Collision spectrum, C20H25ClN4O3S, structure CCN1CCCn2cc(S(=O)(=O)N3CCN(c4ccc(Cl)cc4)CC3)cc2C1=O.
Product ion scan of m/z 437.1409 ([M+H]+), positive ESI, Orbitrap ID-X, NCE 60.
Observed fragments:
56.0494:49[C3H6N+] 154.0415:999[C8H9ClN+] 193.0971:93 195.0683:30[C10H12ClN2+] 196.0761:52 241.0640:86[C10H13N2O3S+]
